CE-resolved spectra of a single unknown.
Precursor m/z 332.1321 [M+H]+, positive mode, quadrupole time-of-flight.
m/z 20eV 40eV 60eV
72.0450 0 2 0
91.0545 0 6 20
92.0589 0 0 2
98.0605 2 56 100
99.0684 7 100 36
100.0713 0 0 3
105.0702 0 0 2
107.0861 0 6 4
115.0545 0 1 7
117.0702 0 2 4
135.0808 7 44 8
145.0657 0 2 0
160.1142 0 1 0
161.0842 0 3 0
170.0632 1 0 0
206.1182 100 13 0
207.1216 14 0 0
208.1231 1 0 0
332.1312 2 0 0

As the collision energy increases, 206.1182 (C12H16NO2+) gives way to 98.0605 (C5H8NO+) as the dominant ion.
{"fragments": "206.1182 C12H16NO2+, 135.0808 C9H11O+, 99.0684 C5H9NO+, 98.0605 C5H8NO+, 91.0545 C7H7+", "formula": "C18H21NO3S", "smiles": "Cc1cccc(OC(C)C(=O)NCCS(=O)c2ccccc2)c1"}
